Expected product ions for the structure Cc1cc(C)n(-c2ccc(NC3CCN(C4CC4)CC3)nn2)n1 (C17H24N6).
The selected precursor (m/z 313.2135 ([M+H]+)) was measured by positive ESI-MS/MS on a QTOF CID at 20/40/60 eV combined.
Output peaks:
strong (>30%): 124.113 242.141 313.214
medium (5-30%): 70.065 82.065 96.081 122.097 190.109 228.125 256.156
weak (<5%): 79.055 81.070 84.081 94.065 95.086 97.076 202.110
